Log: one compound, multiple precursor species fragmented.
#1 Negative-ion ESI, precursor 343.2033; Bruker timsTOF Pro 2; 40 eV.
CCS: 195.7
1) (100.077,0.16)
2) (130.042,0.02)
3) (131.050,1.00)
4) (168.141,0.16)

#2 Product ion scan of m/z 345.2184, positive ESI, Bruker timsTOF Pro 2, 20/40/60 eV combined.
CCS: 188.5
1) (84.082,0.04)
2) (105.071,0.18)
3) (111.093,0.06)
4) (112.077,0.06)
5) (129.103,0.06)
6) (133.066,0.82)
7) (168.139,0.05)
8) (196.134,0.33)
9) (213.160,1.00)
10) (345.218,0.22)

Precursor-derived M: 344.2106 from 343.2033 as [M-H]-; 344.2111 from 345.2184 as [M+H]+.
Formula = C20H28N2O3
Fragments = from the [M-H]- precursor, 168.141 C10H18NO-, 131.050 C9H7O-, 100.077 C5H10NO-
Smiles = CC(C)(C)C(=O)N1CCCC(C(=O)NC2CCc3c(O)cccc32)C1
